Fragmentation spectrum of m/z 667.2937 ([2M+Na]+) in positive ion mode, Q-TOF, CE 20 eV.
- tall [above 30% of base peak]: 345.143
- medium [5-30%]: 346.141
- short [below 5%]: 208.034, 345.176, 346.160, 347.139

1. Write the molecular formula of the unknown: C16H22N2O5
2. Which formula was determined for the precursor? C32H44N4NaO10+
3. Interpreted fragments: 345.143 C16H22N2NaO5+
